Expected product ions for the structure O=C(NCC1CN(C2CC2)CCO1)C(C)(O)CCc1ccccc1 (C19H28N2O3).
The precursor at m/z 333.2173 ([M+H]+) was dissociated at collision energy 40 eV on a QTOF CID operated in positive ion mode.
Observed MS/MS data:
# S [>30%]
91.0549 [C7H7+], 128.1078 [C7H14NO+], 131.0861 [C10H11+], 140.1078 [C8H14NO+]
# M [5-30%]
85.0527 [C4H7NO+], 86.0605 [C4H8NO+], 114.0923 [C6H12NO+], 138.0919 [C8H12NO+], 157.1346 [C8H17N2O+], 159.0817 [C11H11O+], 183.1137 [C9H15N2O2+]
# W [<5%]
84.0817 [C5H10N+], 96.0814 [C6H10N+], 98.0612 [C5H8NO+], 98.0972 [C6H12N+], 100.0765 [C5H10NO+], 112.1133 [C7H14N+], 126.0915 [C7H12NO+], 144.0574 [C10H8O+], 149.0976 [C10H13O+]
Ion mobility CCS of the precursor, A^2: 175.8
